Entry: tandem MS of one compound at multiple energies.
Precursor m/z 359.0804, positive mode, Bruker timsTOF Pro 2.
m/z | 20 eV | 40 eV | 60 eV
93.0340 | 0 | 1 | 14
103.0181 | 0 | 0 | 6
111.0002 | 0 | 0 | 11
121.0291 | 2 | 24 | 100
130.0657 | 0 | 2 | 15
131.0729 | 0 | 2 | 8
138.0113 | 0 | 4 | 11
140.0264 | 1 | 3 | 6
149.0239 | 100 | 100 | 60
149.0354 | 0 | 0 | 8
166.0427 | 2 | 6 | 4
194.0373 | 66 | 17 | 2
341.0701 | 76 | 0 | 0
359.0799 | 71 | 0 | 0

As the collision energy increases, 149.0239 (C8H5O3+) gives way to 121.0291 (C7H5O2+) as the dominant ion.
Question: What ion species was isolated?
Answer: [M+H]+
Question: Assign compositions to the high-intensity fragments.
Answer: 341.0701 C18H14ClN2O3+; 194.0373 C10H9ClNO+; 149.0239 C8H5O3+; 138.0113 C7H5ClN+; 130.0657 C9H8N+; 121.0291 C7H5O2+; 111.0002 C6H4Cl+; 93.0340 C6H5O+
Question: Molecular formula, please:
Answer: C18H15ClN2O4
Question: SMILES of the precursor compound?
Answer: O=C(O)c1cccc(C(=O)NC2CCN(c3cccc(Cl)c3)C2=O)c1
Question: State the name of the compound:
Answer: 3-{[1-(3-chlorophenyl)-2-oxopyrrolidin-3-yl]carbamoyl}benzoic acid
